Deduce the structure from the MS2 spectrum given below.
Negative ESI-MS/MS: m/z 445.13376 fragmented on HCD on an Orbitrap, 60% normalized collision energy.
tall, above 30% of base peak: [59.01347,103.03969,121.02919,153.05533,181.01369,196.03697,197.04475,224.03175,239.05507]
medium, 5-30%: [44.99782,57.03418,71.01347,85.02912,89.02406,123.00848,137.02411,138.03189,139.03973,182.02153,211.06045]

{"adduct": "[M-H]-", "formula": "C19H26O12", "smiles": "COc1cc(C(=O)OCC2OC(OC(C)(C)C(=O)O)C(O)C(O)C2O)cc(OC)c1O"}
